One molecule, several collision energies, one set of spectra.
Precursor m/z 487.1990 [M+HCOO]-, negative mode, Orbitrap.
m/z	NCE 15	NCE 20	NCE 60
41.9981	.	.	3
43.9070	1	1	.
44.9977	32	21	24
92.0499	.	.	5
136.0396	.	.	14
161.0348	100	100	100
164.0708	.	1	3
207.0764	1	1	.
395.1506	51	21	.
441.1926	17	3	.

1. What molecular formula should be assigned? C26H26N4O3
2. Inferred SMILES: CCOC(=O)c1ccccc1NC(=O)NCC(c1cccnc1)c1cn(C)c2ccccc12
3. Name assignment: ETHYL 2-({[2-(1-METHYL-1H-INDOL-3-YL)-2-(PYRIDIN-3-YL)ETHYL]CARBAMOYL}AMINO)BENZOATE
